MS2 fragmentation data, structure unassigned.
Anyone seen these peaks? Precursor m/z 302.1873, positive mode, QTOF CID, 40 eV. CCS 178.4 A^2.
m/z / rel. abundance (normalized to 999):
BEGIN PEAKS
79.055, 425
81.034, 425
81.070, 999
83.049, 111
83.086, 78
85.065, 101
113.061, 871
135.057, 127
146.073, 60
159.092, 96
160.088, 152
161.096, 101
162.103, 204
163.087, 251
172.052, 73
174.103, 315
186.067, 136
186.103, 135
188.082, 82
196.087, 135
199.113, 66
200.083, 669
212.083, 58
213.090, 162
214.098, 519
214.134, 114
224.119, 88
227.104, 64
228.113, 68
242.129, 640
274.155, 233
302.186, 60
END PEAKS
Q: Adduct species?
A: [M+H]+
Q: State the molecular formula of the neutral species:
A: C17H23N3O2
Q: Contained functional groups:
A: amide; methoxy; benzene ring; pyrazole
Q: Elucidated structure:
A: CCn1cc2ccc(NC(=O)C3(CCOC)CCC3)cc2n1
Q: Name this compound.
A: N-(2-ethyl-2H-indazol-6-yl)-1-(2-methoxyethyl)cyclobutane-1-carboxamide
